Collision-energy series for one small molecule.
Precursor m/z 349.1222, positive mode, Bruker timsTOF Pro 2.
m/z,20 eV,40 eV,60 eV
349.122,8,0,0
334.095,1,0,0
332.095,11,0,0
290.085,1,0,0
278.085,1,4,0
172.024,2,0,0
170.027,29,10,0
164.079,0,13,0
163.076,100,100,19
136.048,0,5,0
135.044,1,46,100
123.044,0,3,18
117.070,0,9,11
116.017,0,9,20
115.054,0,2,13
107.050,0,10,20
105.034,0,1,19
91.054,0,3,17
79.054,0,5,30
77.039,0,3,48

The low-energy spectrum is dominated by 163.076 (C10H11O2+), the high-energy spectrum by 135.044 (C8H7O2+).
{"adduct": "[M+H]+", "formula": "C17H20N2O4S", "smiles": "Cc1csc(=O)n1CCC(=O)NCc1cccc2c1OCCCO2"}
